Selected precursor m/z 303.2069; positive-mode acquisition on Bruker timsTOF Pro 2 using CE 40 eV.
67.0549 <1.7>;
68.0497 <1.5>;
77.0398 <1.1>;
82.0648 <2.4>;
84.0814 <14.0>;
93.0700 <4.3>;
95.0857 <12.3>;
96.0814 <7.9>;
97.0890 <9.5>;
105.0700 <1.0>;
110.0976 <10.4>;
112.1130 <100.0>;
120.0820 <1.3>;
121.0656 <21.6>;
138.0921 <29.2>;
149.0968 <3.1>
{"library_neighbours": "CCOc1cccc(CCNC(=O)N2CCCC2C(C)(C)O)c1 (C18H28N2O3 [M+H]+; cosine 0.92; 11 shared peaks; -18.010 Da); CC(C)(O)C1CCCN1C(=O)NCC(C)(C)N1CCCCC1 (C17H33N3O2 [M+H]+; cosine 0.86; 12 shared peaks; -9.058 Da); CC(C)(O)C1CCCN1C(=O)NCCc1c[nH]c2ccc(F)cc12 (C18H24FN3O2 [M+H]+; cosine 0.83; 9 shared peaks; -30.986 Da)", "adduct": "[M+H-H2O]+", "neutral_mass": "320.2100", "formula": "C18H28N2O3", "smiles": "CCOc1ccccc1CCNC(=O)N1CCCC1C(C)(C)O"}
